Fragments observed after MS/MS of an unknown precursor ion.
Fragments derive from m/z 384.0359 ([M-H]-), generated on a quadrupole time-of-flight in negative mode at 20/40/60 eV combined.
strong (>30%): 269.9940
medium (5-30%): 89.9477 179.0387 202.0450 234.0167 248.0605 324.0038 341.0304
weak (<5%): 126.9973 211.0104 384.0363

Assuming [M-H]-, what neutral mass results? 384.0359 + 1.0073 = 385.0432 Da.
The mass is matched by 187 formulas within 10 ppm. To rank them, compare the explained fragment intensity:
C13H16N5O3PS2 -0.1 ppm, 100%
C14H16ClN5O2S2 -0.6 ppm, 100%
C12H12FN7O3S2 +1.2 ppm, 100%
Coverage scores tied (C14H16ClN5O2S2, C13H16N5O3PS2); formula set to C14H16ClN5O2S2 (-0.6 ppm, RDBE 9).
Diagnostic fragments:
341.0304 C13H14ClN4OS2-, loss of isocyanic acid (CHNO)
324.0038 C13H11ClN3OS2-, loss of CH4N2O
269.9940 C10H9ClN3S2-, loss of C4H6N2O2
234.0167 C10H8N3S2-, loss of C4H7ClN2O2
202.0450 C10H8N3S-, loss of C4H7ClN2O2S
Proposed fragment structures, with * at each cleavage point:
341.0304 *NC(=O)CCSc1nnc(Nc2c(C)cc(C)cc2Cl)s1
324.0038 *C(=O)CCSc1nnc(Nc2c(C)cc(C)cc2Cl)s1
269.9940 *Sc1nnc(Nc2c(C)cc(C)cc2Cl)s1
234.0167 *Sc1nnc(Nc2c(*)cc(C)cc2C)s1
Structure: Cc1cc(C)c(Nc2nnc(SCCC(=O)NC(N)=O)s2)c(Cl)c1 (C14H16ClN5O2S2).
